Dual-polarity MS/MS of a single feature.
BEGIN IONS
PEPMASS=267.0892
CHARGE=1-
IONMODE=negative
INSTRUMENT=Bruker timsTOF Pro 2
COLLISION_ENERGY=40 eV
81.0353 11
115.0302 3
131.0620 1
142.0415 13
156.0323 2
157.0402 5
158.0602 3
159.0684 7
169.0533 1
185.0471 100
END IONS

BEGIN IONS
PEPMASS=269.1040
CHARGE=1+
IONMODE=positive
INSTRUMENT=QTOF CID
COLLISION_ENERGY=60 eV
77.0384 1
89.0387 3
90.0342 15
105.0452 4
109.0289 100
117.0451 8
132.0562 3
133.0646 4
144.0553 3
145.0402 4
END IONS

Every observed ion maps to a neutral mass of 268.0965 from 267.0892 as [M-H]-, 268.0967 from 269.1040 as [M+H]+.
FORMULA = C14H12N4O2
FRAGMENTS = from the [M-H]- precursor, 185.0471 C9H5N4O-; 159.0684 C8H7N4-; 158.0602 C10H8NO-; 142.0415 C8H4N3-; 81.0353 C5H5O-
SMILES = c1c(NC(=O)c2ccc(C)o2)cccc1-c1nnc[nH]1
